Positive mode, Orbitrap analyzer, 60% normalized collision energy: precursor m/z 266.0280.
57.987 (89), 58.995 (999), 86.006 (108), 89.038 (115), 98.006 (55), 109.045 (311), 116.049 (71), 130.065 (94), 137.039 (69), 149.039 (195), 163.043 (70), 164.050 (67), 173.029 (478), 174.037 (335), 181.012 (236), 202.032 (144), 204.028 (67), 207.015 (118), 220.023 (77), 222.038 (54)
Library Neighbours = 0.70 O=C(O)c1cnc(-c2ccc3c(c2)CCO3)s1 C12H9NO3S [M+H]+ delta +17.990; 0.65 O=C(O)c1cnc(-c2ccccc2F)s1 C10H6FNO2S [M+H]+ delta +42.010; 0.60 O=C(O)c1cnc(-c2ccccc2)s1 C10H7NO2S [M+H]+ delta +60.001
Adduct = [M+H]+
Formula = C12H8FNO3S
Fragments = 174.037 C10H8NS+; 173.029 C10H7NS+; 109.045 C7H6F+
Smiles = O=C(O)c1cnc(C=Cc2ccc(O)c(F)c2)s1
